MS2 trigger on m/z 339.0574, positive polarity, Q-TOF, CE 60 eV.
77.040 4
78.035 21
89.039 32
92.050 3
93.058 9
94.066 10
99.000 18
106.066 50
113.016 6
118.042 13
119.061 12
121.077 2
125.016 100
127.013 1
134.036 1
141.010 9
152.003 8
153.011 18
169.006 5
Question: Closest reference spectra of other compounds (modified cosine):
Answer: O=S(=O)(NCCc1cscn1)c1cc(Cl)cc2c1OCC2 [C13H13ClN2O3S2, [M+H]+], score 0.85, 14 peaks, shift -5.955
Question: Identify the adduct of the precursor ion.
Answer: [M+H]+
Question: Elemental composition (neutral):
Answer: C15H15ClN2O3S
Question: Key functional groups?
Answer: sulfonamide, benzene ring, pyridine, aryl chloride
Question: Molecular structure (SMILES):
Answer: O=S(=O)(NCCc1ccccn1)c1cc(Cl)cc2c1OCC2
